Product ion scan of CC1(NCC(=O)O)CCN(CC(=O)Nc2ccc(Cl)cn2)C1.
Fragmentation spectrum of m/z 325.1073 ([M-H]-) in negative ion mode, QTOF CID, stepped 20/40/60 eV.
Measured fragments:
325.1074 | 100 <C14H18ClN4O3-> / 127.0069 | 57 <C5H4ClN2-> /
197.0932 | 40 <C9H13N2O3-> / 250.0741 | 8 <C12H13ClN3O-> /
267.1016 | 4 <C12H16ClN4O-> / 281.1182 | 2 <C13H18ClN4O->
